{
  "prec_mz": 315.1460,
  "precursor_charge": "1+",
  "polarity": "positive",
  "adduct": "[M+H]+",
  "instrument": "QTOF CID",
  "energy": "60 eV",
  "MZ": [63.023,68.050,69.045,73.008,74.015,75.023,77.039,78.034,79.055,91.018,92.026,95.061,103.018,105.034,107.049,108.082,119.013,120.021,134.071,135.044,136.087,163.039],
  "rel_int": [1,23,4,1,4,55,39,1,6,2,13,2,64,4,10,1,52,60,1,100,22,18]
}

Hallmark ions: 77.039 = phenyl. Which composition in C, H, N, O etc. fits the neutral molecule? C16H18N4O3. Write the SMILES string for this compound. COC(=O)c1cccc(C(=O)NC2CCCn3nc(C)nc32)c1.
